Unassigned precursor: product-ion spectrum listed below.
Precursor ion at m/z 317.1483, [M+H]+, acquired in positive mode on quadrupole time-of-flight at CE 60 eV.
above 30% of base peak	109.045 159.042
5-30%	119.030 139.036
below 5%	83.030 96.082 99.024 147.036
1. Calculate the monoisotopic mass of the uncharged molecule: 316.1399
2. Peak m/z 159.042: C8H6F3+
3. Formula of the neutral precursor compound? C15H19F3N2O2
4. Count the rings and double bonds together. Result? 6
5. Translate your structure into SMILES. NC(=O)CC1(O)CCCN(Cc2cccc(C(F)(F)F)c2)C1
